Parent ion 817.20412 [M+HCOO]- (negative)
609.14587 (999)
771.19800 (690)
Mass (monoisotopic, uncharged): 772.2062. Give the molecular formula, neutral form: C33H40O21. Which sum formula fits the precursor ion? C34H41O23-. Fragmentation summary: 771.19800 C33H39O21-, 609.14587 C27H29O16-. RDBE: 14. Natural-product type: Shikimates and Phenylpropanoids > Flavonoids. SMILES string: O=c1c(OC2OC(CO)C(O)C(O)C2OC2OC(CO)C(O)C(O)C2O)c(-c2ccc(O)cc2)oc2cc(OC3OC(CO)C(O)C(O)C3O)cc(O)c12. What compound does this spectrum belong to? Kaempferol 3-sophoroside-7-glucoside. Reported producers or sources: Equisetum ramosissimum, Crocus sativus, among others. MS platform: Orbitrap ID-X. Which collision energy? NCE 15.
